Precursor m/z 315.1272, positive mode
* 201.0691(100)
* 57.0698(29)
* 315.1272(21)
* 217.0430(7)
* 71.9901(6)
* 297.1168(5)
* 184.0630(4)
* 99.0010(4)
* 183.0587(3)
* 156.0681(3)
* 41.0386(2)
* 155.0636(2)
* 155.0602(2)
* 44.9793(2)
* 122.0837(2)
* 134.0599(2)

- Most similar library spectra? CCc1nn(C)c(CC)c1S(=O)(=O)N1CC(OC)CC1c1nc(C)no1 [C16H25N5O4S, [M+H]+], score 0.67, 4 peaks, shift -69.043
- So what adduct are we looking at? [M+H]+
- Chemical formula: C16H18N4OS
- Which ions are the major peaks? 297.1168 C16H17N4S+; 183.0587 C8H11N2OS+; 99.0010 C3H3N2S+; 57.0698 C4H9+
- What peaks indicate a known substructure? 57.0698 = butyl cation
- Which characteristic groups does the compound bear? amide, benzene ring, indole, thiazole
- Tentative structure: CC(C)CNc1nc(C(=O)Nc2cccc3[nH]ccc23)cs1
- Which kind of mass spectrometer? Orbitrap ID-X, MSn scans merged into one pseudo-MS2
- Energy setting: NCE 20/30/40/60 merged
